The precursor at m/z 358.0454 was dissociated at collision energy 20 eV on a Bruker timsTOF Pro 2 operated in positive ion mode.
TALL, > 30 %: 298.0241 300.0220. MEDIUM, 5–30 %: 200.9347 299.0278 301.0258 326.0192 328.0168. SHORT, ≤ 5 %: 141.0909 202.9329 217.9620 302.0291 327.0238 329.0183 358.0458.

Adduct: [M+H]+
Neutral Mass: 357.0376
Formula: C15H17BrFNO3
Fragments: 326.0192 C14H14BrFNO2+, 298.0241 C13H14BrFNO+, 200.9347 C7H3BrFO+
Neutral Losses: CH4O (methanol) to 326.0192
Name: methyl 1-(3-bromo-5-fluorobenzamido)cyclohexane-1-carboxylate
Smiles: COC(=O)C1(NC(=O)c2cc(F)cc(Br)c2)CCCCC1
